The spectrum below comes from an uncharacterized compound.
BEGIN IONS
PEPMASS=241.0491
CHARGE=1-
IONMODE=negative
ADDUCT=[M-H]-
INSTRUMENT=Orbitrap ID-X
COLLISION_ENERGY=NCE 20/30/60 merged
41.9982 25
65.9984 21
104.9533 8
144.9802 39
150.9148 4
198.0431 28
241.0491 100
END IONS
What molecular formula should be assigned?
C9H11ClN4O2
Predicted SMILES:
N=C1CCCN1Cc1nc(O)nc(O)c1Cl
Assigned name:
Tipiracil
